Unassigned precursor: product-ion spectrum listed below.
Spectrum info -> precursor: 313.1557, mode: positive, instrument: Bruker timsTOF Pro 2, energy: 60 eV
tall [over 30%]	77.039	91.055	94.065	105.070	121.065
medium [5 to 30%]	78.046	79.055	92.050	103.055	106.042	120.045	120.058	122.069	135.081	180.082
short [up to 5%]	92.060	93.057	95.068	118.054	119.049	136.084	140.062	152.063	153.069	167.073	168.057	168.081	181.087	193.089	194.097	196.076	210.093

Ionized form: [M+H]+. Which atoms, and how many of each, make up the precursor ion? C18H21N2O3+. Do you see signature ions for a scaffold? 91.055 = benzyl/tropylium; 77.039 = phenyl. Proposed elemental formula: C18H20N2O3. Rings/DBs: 10. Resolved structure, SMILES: CNC(=O)c1cccc(NC(=O)CCc2cccc(OC)c2)c1.
